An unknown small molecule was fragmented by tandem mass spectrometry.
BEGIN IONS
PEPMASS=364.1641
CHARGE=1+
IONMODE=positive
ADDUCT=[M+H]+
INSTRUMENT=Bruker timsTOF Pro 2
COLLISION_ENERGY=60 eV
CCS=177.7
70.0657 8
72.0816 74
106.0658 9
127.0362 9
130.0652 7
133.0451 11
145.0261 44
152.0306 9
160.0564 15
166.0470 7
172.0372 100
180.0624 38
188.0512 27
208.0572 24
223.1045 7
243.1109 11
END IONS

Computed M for [M+H]+: 364.1641 - 1.0073 = 363.1568
Taking C19H20F3N3O from the 69 candidates at 10 ppm (+2.7 ppm error, RDBE 10).
Observed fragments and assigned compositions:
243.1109 C12H14F3N2+, loss of C7H7NO
208.0572 C11H8F2NO+, loss of C8H13FN2
188.0512 C11H7FNO+, loss of C8H14F2N2
180.0624 C10H8F2N+, loss of C9H13FN2O
172.0372 C8H5F3N+, loss of C11H16N2O
152.0306 C8H4F2N+, loss of C11H17FN2O
145.0261 C7H4F3+, loss of C12H17N3O
72.0816 C4H10N+, loss of C15H11F3N2O
70.0657 C4H8N+, loss of C15H13F3N2O; pyrrolinium (proline/pyrrolidine immonium)
Portions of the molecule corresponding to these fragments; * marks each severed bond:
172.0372 *CN(*)c1ccccc1C(F)(F)F
145.0261 *c1ccccc1C(F)(F)F
Which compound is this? 3-{methyl[2-(pyridin-2-yl)ethyl]amino}-1-[2-(trifluoromethyl)phenyl]pyrrolidin-2-one, C19H20F3N3O, SMILES CN(CCc1ccccn1)C1CCN(c2ccccc2C(F)(F)F)C1=O.
